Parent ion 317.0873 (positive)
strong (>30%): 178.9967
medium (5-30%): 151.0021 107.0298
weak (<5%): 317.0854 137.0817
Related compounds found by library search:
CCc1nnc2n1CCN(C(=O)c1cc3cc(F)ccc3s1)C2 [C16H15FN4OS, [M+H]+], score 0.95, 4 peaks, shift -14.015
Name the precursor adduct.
[M+H]+
Theoretical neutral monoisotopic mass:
316.0794
What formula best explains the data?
C15H13FN4OS
Assign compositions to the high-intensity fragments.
178.9967 C9H4FOS+; 151.0021 C8H4FS+
What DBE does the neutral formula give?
11
Predicted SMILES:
Cc1nnc2n1CCN(C(=O)c1cc3cc(F)ccc3s1)C2
Instrument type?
Bruker timsTOF Pro 2
Which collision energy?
40 eV
CCS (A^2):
240.0
